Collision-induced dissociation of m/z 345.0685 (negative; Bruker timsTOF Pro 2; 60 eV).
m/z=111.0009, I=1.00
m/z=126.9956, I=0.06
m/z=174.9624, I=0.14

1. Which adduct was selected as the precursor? [M-H]-
2. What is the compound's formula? C14H19ClN2O4S
3. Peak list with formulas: 174.9624 C6H4ClO2S-, 111.0009 C6H4Cl-
4. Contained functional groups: amide, alcohol, sulfonamide, benzene ring, aryl chloride
5. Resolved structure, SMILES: CC1(C)CC1NC(=O)C(CO)NS(=O)(=O)c1ccc(Cl)cc1
